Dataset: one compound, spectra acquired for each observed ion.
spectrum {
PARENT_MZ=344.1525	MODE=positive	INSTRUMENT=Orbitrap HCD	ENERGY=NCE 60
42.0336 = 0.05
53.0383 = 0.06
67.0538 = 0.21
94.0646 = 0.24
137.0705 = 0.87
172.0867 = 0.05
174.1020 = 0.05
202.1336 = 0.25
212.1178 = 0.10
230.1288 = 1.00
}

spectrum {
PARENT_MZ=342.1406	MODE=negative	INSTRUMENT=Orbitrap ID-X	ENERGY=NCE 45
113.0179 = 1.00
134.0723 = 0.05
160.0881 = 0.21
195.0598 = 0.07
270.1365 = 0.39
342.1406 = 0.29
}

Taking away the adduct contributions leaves 343.1452 from 344.1525 as [M+H]+, 343.1479 from 342.1406 as [M-H]-.
Neutral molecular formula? C17H21N5OS. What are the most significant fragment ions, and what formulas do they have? from the [M-H]- precursor, 195.0598 C9H11N2OS-; 160.0881 C9H10N3-; 134.0723 C7H8N3-; 113.0179 C4H5N2S-. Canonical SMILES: Cc1csc(NC(=O)C2CCCN(c3cc4c(nn3)CCC4)C2)n1.
